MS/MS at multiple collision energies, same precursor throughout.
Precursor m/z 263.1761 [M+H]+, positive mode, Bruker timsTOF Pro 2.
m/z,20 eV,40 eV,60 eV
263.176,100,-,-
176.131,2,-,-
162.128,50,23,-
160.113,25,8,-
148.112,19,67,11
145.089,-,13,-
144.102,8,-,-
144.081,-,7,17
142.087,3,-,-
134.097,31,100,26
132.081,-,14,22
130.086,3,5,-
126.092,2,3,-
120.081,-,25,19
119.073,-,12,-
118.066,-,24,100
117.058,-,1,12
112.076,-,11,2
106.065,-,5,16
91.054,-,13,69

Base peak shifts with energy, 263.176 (C15H23N2O2+) first, then 118.066 (C8H8N+) at the top of the ramp.
What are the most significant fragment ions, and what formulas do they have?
162.128 C11H16N+, 160.113 C11H14N+, 148.112 C10H14N+, 145.089 C10H11N+, 144.081 C10H10N+, 134.097 C9H12N+, 132.081 C9H10N+, 120.081 C8H10N+
Give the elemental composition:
C15H22N2O2
Which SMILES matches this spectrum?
CC1CN(C)c2ccccc2CN1CCCC(=O)O
